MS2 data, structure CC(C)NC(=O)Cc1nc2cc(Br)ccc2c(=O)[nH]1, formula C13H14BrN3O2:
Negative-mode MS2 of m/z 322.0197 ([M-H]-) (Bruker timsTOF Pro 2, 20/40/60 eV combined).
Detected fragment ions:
dominant, >30%: 236.9672 [C9H6BrN2O-]. intermediate, 5-30%: 322.0206 [C13H13BrN3O2-], 78.9195 [Br-], 157.0409 [C9H5N2O-].
CCS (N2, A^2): 166.3
